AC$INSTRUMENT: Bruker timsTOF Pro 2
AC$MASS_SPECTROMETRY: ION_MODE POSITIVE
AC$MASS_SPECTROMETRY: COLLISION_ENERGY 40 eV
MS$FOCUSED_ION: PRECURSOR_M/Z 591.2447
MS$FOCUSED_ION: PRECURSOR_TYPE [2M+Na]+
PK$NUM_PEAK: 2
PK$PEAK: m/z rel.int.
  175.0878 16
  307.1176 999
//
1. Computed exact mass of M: 284.1273
2. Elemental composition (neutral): C15H16N4O2
3. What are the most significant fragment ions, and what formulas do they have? 307.1176 C15H16N4NaO2+
4. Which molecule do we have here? 1-[(5-cyclopropyl-1,2,4-oxadiazol-3-yl)methyl]-3-ethyl-2,3-dihydro-1H-1,3-benzodiazol-2-one
5. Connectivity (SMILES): CCn1c(=O)n(Cc2noc(C3CC3)n2)c2ccccc21
